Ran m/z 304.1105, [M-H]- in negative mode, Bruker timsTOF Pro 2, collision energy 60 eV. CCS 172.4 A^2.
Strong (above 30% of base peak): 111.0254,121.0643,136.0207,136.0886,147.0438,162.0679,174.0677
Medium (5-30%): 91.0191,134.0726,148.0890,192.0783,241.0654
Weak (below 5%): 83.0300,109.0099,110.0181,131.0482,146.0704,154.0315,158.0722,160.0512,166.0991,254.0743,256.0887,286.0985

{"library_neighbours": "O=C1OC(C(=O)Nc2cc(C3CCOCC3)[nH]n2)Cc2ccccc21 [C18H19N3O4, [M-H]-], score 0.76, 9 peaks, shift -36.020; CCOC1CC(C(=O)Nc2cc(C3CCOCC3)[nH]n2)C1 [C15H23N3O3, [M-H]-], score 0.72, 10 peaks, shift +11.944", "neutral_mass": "305.1176", "formula": "C15H16FN3O3", "fragments": "256.0887 C14H11FN3O-; 192.0783 C9H10N3O2-; 174.0677 C9H8N3O-; 136.0207 C7H3FNO-; 134.0726 C7H8N3-; 111.0254 C6H4FO-; 91.0191 C6H3O-", "smiles": "O=C(Nc1cc(C2CCOCC2)[nH]n1)c1cc(F)ccc1O"}
